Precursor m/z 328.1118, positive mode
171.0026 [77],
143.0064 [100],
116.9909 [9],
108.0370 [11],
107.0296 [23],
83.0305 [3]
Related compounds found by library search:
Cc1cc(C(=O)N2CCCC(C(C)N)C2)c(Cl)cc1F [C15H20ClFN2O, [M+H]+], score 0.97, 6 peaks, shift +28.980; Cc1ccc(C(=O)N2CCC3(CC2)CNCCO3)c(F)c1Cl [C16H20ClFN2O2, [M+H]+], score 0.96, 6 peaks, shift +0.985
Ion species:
[M+H]+
Which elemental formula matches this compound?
C16H19ClFNO3
Formula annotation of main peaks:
171.0026 C8H5ClFO+, 143.0064 C7H5ClF+, 107.0296 C7H4F+
Deduced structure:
Cc1cc(C(=O)N2CCCC(CCC(=O)O)C2)c(Cl)cc1F
Which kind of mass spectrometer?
Bruker timsTOF Pro 2
Collision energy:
60 eV
Collision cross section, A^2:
169.8
